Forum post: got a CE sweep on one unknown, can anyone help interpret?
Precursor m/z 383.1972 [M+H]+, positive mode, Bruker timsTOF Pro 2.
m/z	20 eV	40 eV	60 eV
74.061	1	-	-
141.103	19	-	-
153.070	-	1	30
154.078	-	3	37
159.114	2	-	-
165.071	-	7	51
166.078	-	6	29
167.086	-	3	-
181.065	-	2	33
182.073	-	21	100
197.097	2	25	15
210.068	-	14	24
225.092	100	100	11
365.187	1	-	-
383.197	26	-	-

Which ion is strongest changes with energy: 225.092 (C15H13O2+) at the low end, 182.073 (C13H10O+) at the high end.
What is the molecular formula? C22H26N2O4
Structure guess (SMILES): N1(C(=O)c2cc(OC)ccc2-c2ccccc2C)CC(O)C(CC(=O)NC)C1
